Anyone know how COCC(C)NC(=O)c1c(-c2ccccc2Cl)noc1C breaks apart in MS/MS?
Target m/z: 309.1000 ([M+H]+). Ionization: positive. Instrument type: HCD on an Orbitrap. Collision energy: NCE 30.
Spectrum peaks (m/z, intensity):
+++ >30%: 178.0054 | ++ 5-30%: 177.0214, 219.0320, 220.0161, 277.0739 | + <5%: 43.0179
